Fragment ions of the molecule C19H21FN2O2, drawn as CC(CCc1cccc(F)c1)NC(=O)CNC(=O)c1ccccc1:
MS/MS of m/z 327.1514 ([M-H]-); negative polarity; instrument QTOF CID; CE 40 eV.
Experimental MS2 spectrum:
Dominant: 77.039 / 116.050 / 116.054 / 134.061 / 160.041 / 249.106 | Intermediate: 132.045 / 134.064 / 177.065 / 309.141 / 327.154
Ion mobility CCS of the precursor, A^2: 179.6
